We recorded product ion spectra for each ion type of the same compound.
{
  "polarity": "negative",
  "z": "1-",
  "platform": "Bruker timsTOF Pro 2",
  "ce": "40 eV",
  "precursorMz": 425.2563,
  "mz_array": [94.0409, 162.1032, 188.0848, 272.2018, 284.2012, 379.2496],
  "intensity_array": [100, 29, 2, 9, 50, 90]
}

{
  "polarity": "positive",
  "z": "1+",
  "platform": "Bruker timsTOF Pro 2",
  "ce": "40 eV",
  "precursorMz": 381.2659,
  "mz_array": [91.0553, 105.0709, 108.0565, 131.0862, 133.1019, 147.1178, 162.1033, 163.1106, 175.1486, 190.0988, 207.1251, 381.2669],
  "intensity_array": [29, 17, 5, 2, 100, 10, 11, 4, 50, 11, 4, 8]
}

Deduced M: 380.2581 from 425.2563 as [M+HCOO]-, 380.2586 from 381.2659 as [M+H]+.
{"formula": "C23H32N4O", "fragments": "from the [M+H]+ precursor, 175.1486 C13H19+; 162.1033 C9H12N3+; 133.1019 C10H13+; 105.0709 C8H9+; 91.0553 C7H7+", "smiles": "C(C)(C)c1ccc(C(NC(=O)C2CCN(c3cnccn3)CC2)C(C)C)cc1", "name": "N-{2-methyl-1-[4-(propan-2-yl)phenyl]propyl}-1-(pyrazin-2-yl)piperidine-4-carboxamide"}
